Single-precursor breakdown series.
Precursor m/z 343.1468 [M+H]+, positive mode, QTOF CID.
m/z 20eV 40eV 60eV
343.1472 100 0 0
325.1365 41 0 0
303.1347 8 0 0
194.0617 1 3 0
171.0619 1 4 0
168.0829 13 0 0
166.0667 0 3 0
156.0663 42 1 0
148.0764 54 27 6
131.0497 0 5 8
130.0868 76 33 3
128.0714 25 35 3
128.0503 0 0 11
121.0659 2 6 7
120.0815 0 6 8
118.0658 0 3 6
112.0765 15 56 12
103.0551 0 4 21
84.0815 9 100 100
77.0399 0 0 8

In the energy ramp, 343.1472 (C16H21F2N2O4+) starts as the base peak and 84.0815 (C5H10N+) ends as it.
{"formula": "C16H20F2N2O4", "smiles": "O=C(O)C1CCCN(C(=O)NCCc2ccccc2OC(F)F)C1"}
